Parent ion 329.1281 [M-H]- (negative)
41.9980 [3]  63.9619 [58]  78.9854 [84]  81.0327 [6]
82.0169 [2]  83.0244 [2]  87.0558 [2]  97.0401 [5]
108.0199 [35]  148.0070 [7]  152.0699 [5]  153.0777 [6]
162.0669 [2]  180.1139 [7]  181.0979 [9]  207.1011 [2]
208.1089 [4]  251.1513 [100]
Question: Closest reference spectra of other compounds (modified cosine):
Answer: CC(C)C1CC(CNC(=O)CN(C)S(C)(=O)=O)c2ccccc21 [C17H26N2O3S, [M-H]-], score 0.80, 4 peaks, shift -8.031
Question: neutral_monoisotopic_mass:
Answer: 330.1362
Question: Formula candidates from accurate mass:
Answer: C12H24ClFN2O5 (-1.2 ppm), C13H22N4O4S (-2.4 ppm), C17H14N8 (+3.7 ppm), C10H24Cl2N6O2 (+4.8 ppm), C11H21F3N4O2S (+5.0 ppm); 30 CHNOPSFCl formulas within 5 ppm
Question: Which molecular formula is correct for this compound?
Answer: C13H22N4O4S
Question: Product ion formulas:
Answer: 251.1513 C12H19N4O2-, 180.1139 C9H14N3O-, 153.0777 C6H9N4O-, 148.0070 C4H6NO3S-, 108.0199 C4H2N3O-, 81.0327 C3H3N3-, 78.9854 CH3O2S-, 63.9619 O2S-
Question: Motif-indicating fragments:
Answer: 41.9980 = cyanate
Question: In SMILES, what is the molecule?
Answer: CN(CC(=O)Nc1cnn(CC2CCOCC2)c1)S(C)(=O)=O
Question: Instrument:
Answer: Orbitrap ID-X
Question: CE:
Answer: NCE 60
